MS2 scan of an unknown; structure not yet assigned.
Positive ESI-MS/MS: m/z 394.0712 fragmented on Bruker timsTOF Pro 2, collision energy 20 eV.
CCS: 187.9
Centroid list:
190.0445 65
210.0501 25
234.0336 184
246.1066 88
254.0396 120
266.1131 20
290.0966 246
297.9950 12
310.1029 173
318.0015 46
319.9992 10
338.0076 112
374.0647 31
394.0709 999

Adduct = [M+H]+
Neutral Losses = FH (hydrogen fluoride) to 374.0647; C4H8 (butene) to 338.0076
Formula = C14H17F2N3O4S2
Rdbe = 7
Smiles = Cc1cc(S(=O)(=O)Nc2cn(CC(C)C)nc2C(F)F)sc1C(=O)O
